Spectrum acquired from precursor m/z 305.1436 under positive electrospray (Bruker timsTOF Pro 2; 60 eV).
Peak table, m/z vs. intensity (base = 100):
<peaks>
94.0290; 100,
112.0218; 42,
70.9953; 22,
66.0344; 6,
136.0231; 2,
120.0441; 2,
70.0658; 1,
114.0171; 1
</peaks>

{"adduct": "[M+H]+", "formula": "C15H20N4OS", "smiles": "Cc1nc(CN2CCCN(C(=O)c3cc[nH]c3)CC2)cs1"}
